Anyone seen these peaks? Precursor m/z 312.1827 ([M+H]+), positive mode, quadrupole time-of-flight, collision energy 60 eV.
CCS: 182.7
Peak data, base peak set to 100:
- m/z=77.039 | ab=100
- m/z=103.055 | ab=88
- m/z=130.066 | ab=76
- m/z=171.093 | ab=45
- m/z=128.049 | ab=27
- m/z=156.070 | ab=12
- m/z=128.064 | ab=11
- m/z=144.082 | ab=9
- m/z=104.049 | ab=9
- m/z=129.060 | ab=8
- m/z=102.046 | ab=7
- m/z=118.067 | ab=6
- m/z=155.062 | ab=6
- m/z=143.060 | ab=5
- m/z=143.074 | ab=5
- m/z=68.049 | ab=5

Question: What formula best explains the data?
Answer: C17H21N5O
Question: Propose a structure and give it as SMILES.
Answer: Cc1nn(-c2ccccc2)cc1CNc1nnc(C(C)(C)C)o1
